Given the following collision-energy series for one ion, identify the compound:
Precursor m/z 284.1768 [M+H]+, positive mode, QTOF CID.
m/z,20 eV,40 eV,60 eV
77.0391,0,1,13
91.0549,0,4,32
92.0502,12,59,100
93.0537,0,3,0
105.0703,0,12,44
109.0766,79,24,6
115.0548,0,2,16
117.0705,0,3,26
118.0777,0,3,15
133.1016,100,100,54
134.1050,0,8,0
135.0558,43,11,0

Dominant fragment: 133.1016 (C10H13+) at low energy, 92.0502 (C6H6N+) at high energy.
FRAGMENTS	135.0558 C7H7N2O+; 133.1016 C10H13+; 118.0777 C9H10+; 117.0705 C9H9+; 115.0548 C9H7+; 109.0766 C6H9N2+; 105.0703 C8H9+; 92.0502 C6H6N+
FORMULA	C17H21N3O
SMILES	Cc1cc(C)c(CNC(=O)NCc2ccccn2)c(C)c1
